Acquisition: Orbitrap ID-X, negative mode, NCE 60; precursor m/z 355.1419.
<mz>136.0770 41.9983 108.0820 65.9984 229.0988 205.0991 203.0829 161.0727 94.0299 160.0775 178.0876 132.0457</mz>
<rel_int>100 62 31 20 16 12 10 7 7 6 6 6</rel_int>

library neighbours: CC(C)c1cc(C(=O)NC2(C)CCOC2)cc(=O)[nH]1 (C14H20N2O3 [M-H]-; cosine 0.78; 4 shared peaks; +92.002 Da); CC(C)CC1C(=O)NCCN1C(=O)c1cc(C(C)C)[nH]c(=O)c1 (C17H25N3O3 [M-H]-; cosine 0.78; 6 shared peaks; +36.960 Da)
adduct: [M-H]-
candidate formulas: C15H21FN4O5 (-1.2 ppm), C18H20N4O4 (+2.0 ppm), C17H31Cl2FS (-4.4 ppm); 32 CHNOPSFCl formulas within 5 ppm
formula: C18H20N4O4
fragments: 229.0988 C13H13N2O2-; 205.0991 C11H13N2O2-; 203.0829 C11H11N2O2-; 161.0727 C9H9N2O-; 136.0770 C8H10NO-; 108.0820 C7H10N-; 65.9984 C3NO-; 41.9983 CNO-
diagnostic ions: 41.9983 = cyanate
smiles: CC(C)c1cc(C(=O)N2CC3CC2C3c2ocnc2C(N)=O)cc(=O)[nH]1
